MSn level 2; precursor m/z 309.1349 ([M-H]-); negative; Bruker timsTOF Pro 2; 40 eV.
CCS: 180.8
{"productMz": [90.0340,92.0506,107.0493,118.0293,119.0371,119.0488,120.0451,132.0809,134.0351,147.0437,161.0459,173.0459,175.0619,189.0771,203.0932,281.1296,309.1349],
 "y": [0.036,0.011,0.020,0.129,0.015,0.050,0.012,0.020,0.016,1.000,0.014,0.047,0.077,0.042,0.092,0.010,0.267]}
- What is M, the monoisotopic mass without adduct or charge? 310.1430
- What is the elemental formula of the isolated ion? C17H17N4O2-
- For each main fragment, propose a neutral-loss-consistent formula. 203.0932 C10H11N4O-, 189.0771 C9H9N4O-, 175.0619 C8H7N4O-, 173.0459 C8H5N4O-, 119.0488 C8H7O-
- Looking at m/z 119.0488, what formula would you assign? C8H7O-
- Neutral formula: C17H18N4O2
- Output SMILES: O=c1cc(CN2CCOC(c3ccccc3)C2)[nH]c2ccnn12
